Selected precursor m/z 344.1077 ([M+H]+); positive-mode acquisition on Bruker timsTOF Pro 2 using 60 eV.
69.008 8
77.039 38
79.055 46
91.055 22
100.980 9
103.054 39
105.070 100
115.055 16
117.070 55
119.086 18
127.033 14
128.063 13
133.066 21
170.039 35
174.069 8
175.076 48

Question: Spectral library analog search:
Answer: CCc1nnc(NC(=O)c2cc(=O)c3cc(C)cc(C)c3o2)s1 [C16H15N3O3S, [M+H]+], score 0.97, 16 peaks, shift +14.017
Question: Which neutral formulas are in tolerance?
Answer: C8H17F4N3O7 (+0.5 ppm), C15H11F2N7O (+3.2 ppm), C17H17N3O3S (+4.0 ppm), C11H22FN3O4S2 (-9.2 ppm); 75 CHNOPSFCl formulas within 10 ppm
Question: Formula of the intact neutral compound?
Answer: C17H17N3O3S
Question: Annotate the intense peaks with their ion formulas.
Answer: 175.076 C11H11O2+; 170.039 C6H8N3OS+; 133.066 C9H9O+; 117.070 C9H9+; 77.039 C6H5+
Question: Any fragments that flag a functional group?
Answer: 77.039 = phenyl
Question: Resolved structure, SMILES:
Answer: CCCc1nnc(NC(=O)c2cc(=O)c3cc(C)cc(C)c3o2)s1
